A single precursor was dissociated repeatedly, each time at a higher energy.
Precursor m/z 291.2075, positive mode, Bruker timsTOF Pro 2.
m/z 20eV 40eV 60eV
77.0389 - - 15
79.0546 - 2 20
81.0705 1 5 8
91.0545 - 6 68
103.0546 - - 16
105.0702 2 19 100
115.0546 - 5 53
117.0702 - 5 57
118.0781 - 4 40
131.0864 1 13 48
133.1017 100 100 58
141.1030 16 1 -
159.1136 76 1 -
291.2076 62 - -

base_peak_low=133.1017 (C10H13+); base_peak_high=105.0702 (C8H9+)
Question: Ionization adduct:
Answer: [M+H]+
Question: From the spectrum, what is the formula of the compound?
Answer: C17H26N2O2
Question: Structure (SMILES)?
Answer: Cc1cc(C)cc(C(C)NC(=O)NC2CCC(O)CC2)c1
Question: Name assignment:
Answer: 1-[1-(3,5-dimethylphenyl)ethyl]-3-(4-hydroxycyclohexyl)urea
